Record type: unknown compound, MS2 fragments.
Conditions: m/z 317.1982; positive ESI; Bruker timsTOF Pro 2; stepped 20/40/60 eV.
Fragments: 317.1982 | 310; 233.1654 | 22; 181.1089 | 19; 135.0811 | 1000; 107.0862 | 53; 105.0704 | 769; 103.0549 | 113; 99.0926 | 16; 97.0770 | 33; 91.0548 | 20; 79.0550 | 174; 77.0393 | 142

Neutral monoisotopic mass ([M+H]+): 317.1982 - 1.0073 = 316.1909 Da
For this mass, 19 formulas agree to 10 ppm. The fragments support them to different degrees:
C17H24N4O2 +3.2 ppm, 100%
C12H25ClN8 +5.9 ppm, 94%
C10H21FN10O +8.0 ppm, 100%
Parsimony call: C17H24N4O2 (+3.2 ppm, RDBE 8) beats C10H21FN10O, which covers the fragments equally but needs more heteroatom kinds.
Main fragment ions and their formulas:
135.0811 C9H11O+, loss of C8H14N4O
107.0862 C8H11+, loss of C9H14N4O2
105.0704 C8H9+, loss of C9H16N4O2
103.0549 C8H7+, loss of C9H18N4O2
97.0770 C5H9N2+, loss of C12H16N2O2
79.0550 C6H7+, loss of C11H18N4O2
77.0393 C6H5+, loss of C11H20N4O2; phenyl
Final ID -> COc1ccc(C)cc1CN1CCN(Cc2noc(C)n2)CC1 | C17H24N4O2
